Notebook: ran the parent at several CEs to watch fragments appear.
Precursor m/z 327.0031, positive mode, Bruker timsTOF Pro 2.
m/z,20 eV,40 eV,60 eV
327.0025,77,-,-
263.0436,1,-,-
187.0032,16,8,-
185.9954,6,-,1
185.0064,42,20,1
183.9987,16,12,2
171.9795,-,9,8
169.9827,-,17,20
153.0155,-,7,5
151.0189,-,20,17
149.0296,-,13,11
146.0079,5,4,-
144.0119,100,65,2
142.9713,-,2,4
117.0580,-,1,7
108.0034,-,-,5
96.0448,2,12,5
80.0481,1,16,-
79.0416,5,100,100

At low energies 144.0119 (C5H6NO2S+) dominates the spectrum; 79.0416 (C5H5N+) does so at high energies.
Q: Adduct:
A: [M+H]+
Q: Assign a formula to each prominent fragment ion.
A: 183.9987 C8H7ClNS+; 169.9827 C7H5ClNS+; 149.0296 C8H7NS+; 144.0119 C5H6NO2S+; 79.0416 C5H5N+
Q: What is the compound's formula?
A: C13H11ClN2O2S2
Q: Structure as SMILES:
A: c1cncc(S(=O)(=O)N2CCSc3ccc(Cl)cc32)c1
Q: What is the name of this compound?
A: 6-chloro-4-(pyridine-3-sulfonyl)-3,4-dihydro-2H-1,4-benzothiazine
